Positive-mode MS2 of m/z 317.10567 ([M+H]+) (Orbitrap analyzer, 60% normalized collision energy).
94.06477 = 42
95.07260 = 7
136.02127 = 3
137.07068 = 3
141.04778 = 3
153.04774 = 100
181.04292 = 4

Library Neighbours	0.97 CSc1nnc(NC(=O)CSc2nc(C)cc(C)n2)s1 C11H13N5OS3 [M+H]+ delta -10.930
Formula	C15H16N4O2S
Precursor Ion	C15H17N4O2S+
Fragments	181.04292 C8H9N2OS+, 153.04774 C7H9N2S+, 137.07068 C7H9N2O+, 94.06477 C6H8N+
Smiles	Cc1cc(C)nc(SCC(=O)NN=Cc2cccc(O)c2)n1
